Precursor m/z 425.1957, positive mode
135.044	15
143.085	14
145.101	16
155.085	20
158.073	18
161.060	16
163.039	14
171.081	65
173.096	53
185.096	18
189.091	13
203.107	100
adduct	[M+H]+
candidate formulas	C25H28O6 (-0.4 ppm), C17H32N2O8S (+1.1 ppm), C11H31ClFN8O4P (+1.4 ppm), C19H29F4N2O2P (-4.4 ppm); 70 CHNOPSFCl formulas within 5 ppm
formula	C25H28O6
fragments	203.107 C13H15O2+, 173.096 C12H13O+, 171.081 C12H11O+, 158.073 C11H10O+, 155.085 C12H11+
class	Phenylpropanoids and polyketides > Stilbenes
smiles	COc1c(CC(=O)c2cc3c(cc2O)OC(C)(C)C(O)C3)ccc2c1C=CC(C)(C)O2
name	Dihydromunduletone
instrument	Orbitrap ID-X
collision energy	NCE 60
